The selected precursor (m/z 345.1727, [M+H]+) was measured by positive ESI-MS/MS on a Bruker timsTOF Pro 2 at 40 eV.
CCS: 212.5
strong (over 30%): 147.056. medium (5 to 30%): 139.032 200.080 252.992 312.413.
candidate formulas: C20H25ClN2O (-0.3 ppm), C18H21FN4O2 (+1.7 ppm), C14H29FO6S (-4.3 ppm), C10H26ClFN8S (-5.7 ppm); 54 CHNOPSFCl formulas within 10 ppm
formula: C18H21FN4O2
fragments: 200.080 C11H10N3O+, 147.056 C8H7N2O+
groups: amide, lactam, benzene ring, pyrazole, aryl fluoride
smiles: Cc1cc(F)cc(NC(=O)C2CCC(=O)N(C)C2c2cnn(C)c2)c1
